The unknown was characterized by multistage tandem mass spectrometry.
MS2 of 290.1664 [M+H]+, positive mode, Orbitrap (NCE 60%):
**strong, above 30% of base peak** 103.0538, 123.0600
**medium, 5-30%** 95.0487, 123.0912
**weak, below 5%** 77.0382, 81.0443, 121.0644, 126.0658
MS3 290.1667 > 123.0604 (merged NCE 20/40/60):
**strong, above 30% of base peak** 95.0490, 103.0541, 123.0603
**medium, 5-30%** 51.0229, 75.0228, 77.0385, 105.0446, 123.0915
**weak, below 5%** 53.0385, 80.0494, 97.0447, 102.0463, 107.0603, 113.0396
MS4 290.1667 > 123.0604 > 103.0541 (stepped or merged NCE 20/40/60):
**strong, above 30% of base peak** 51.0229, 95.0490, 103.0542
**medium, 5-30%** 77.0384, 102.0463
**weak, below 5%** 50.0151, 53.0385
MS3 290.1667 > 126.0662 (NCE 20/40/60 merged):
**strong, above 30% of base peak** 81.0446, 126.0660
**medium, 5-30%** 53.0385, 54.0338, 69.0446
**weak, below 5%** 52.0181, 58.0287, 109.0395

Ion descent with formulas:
C16H21FN3O+ -(C8H13N3O)-> C8H8F+ -(FH)-> C8H7+
C16H21FN3O+ -(C11H13F)-> C5H8N3O+
Neutral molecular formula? C16H20FN3O
Structure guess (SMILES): n1(CC(=O)NC(C)c2ccc(F)cc2)cc(C(C)C)cn1
